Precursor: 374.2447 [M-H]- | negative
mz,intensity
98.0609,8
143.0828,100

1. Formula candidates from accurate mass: C21H33N3O3 (-0.6 ppm), C16H34ClN7O (+1.7 ppm), C14H30FN9O2 (+3.5 ppm), C22H31F2N3 (+9.0 ppm), C18H37N3O3S (-9.6 ppm); 19 CHNOPSFCl formulas within 10 ppm
2. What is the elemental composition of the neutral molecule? C21H33N3O3
3. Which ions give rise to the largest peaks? 143.0828 C6H11N2O2-; 98.0609 C5H8NO-
4. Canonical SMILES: Cc1cc(C(C)(C)C)cc(C)c1CCNC(=O)N1CCC(O)(C(N)=O)CC1
5. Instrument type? Bruker timsTOF Pro 2
6. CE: 40 eV
7. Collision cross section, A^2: 192.6
